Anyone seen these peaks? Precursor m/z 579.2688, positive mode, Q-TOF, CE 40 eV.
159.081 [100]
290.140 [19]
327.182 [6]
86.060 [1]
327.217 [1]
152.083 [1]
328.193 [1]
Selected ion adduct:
[2M+H]+
Determine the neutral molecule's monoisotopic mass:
289.1314
So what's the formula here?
C16H19NO4
Structure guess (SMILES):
O=C(O)C1COCCN1C(=O)c1ccc2c(c1)CCCC2
Exam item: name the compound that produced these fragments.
4-(5,6,7,8-tetrahydronaphthalene-2-carbonyl)morpholine-3-carboxylic acid
